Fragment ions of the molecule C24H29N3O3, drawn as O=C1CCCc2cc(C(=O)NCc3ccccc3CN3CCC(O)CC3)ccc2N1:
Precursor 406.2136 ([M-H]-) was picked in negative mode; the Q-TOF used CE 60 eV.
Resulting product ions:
m/z Abund Ion
159.069 100 C10H9NO-
131.039 21 C8H5NO-
159.075 19
132.045 19 C8H6NO-
118.066 9 C8H8N-
119.060 8 C7H7N2-
161.072 5 C9H9N2O-
203.084 3 C11H11N2O2-
CCS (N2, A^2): 201.1
